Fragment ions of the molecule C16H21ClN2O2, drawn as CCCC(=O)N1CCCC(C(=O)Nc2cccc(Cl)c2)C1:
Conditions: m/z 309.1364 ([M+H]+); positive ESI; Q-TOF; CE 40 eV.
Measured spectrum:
# >30%
84.081, 112.076
# 5-30%
154.123, 221.084
# <5%
69.070, 210.068
